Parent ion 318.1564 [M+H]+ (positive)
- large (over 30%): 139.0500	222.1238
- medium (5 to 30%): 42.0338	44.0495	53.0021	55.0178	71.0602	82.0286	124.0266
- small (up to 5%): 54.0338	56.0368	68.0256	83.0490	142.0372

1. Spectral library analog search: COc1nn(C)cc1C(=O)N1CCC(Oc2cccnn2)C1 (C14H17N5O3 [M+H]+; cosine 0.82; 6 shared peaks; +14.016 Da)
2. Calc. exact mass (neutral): 317.1488
3. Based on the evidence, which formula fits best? C15H19N5O3
4. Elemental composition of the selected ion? C15H20N5O3+
5. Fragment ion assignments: 222.1238 C11H16N3O2+, 139.0500 C6H7N2O2+, 82.0286 C4H4NO+
6. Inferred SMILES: COc1nn(C)cc1C(=O)N1CCCC(Oc2ccncn2)C1
7. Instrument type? Orbitrap ID-X, MSn scans merged into one pseudo-MS2
8. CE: merged NCE 20/30/40/60
